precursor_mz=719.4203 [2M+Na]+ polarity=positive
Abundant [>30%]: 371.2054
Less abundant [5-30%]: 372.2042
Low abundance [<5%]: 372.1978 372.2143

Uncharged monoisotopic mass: 348.2161
What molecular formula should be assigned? C18H28N4O3
How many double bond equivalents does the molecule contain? 7
MS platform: Bruker timsTOF Pro 2
Energy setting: 60 eV
